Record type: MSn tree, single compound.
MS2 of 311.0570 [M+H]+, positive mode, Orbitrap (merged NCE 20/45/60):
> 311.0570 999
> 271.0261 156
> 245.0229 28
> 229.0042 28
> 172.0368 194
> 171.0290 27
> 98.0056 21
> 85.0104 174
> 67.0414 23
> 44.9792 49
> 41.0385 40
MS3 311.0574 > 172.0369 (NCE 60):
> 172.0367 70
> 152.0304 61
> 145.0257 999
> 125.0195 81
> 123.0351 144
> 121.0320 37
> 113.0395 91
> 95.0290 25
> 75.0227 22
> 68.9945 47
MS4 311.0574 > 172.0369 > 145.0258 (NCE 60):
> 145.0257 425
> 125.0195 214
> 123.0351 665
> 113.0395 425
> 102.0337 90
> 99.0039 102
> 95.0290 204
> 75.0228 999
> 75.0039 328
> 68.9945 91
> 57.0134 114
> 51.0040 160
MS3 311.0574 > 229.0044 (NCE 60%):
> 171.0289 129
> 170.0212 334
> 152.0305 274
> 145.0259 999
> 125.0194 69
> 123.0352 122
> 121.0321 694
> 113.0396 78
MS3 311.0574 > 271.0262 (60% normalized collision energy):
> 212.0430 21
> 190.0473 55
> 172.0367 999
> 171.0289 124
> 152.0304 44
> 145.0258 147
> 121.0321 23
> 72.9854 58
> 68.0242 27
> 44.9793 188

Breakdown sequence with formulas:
C13H10F3N4S+ -(C3H4)-> C10H6F3N4S+
Formula	C13H9F3N4S
Smiles	c1(C2CC2)nn2c(-c3cccc(C(F)(F)F)c3)nnc2s1
